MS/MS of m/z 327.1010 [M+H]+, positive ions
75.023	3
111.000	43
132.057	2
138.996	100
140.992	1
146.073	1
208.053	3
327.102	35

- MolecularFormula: C17H15ClN4O
- What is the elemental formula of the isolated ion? C17H16ClN4O+
- Identify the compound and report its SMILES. N#Cc1ccc(N2CCN(C(=O)c3cccc(Cl)c3)CC2)cn1
- Instrument: Bruker timsTOF Pro 2
- Which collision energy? 20/40/60 eV combined
- CCS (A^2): 178.3
